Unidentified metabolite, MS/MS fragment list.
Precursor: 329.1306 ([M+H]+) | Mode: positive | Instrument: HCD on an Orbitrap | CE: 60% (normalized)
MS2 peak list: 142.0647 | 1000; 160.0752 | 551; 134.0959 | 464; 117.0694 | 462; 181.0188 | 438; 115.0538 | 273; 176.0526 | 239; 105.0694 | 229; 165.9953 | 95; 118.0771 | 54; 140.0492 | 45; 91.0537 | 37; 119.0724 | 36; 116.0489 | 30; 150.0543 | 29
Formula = C18H20N2O2S
Rdbe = 10
Smiles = COc1ccc(OC)c(NC(=S)N2CCc3ccccc3C2)c1
